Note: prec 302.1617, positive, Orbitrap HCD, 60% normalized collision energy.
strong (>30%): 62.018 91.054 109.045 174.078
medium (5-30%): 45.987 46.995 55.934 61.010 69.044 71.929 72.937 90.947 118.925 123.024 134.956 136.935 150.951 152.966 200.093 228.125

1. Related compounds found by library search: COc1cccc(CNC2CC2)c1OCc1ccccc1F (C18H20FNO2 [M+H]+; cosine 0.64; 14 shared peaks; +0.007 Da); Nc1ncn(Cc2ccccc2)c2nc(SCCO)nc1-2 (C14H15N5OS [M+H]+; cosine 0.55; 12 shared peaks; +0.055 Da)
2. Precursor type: [M+H]+
3. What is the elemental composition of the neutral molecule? C15H19N5O2
4. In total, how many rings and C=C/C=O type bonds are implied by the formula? 9
